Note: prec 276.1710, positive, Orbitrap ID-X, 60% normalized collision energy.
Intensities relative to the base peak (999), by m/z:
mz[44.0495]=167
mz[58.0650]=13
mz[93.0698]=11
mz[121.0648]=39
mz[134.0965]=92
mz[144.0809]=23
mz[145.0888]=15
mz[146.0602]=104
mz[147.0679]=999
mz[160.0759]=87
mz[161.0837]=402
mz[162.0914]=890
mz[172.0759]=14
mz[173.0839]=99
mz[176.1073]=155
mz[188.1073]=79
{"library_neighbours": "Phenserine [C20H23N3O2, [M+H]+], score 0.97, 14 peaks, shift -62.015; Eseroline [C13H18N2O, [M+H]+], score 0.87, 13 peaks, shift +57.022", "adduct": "[M+H]+", "candidate_formulas": "C8H21N9S (-1.2 ppm), C15H21N3O2 (+1.3 ppm), C12H22FN3O3 (-2.9 ppm), C10H22ClN7 (+4.4 ppm), C13H26NO3P (-4.7 ppm)", "formula": "C15H21N3O2", "fragments": "176.1073 C11H14NO+; 173.0839 C11H11NO+; 162.0914 C10H12NO+; 161.0837 C10H11NO+; 147.0679 C9H9NO+; 146.0602 C9H8NO+; 134.0965 C9H12N+; 44.0495 C2H6N+", "rdbe": "7", "smiles": "CNC(=O)Oc1ccc2c(c1)C1(C)CCN(C)C1N2C", "name": "physostigmine", "reported_from": "Physostigma venenosum, Streptomyces griseofuscus, Streptomyces albospinus"}
